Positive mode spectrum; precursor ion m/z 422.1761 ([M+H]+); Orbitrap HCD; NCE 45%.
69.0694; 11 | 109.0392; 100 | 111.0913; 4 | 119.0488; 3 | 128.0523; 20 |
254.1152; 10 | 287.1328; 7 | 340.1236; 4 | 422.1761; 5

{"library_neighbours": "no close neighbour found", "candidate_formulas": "C16H34F2NO3PS2 (+0.6 ppm), C21H23N7OS (+0.8 ppm), C15H25ClF5N5O (+4.9 ppm); 70 CHNOPSFCl formulas within 5 ppm", "formula": "C21H23N7OS", "smiles": "c1cnn(C)c1C(=O)Nc1c(-c2cccc(C)c2)nc2sc(N3CCCCC3)nn12"}
